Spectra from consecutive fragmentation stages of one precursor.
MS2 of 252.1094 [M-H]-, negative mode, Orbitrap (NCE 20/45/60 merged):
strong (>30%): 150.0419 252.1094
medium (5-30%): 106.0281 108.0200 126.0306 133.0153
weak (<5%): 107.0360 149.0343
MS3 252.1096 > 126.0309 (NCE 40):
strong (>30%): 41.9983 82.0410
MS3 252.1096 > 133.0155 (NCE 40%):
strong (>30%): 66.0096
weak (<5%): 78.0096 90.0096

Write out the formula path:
C10H14N5O3- -(C5H13NO2)-> C5HN4O-
1. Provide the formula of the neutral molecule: C10H15N5O3
2. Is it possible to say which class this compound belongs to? Organoheterocyclic compounds > Imidazopyrimidines
3. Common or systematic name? Omaciclovir
4. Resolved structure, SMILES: Nc1nc(=O)c2ncn(CC(CO)CCO)c2[nH]1
